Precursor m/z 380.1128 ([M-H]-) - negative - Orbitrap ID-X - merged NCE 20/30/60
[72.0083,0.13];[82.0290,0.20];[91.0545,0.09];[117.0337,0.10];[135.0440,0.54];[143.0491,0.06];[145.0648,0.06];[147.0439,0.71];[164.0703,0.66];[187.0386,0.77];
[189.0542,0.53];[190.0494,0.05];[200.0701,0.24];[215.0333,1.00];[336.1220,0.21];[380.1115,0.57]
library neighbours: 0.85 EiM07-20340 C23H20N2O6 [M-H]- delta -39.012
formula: C21H19NO6
precursor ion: C21H18NO6-
rdbe: 13
class: Organic acids and derivatives > Carboxylic acids and derivatives
smiles: c1cccc(CC(NC(=O)Cc2c(C)c3ccc(O)cc3oc2=O)C(=O)O)c1
name: EiM07-28439
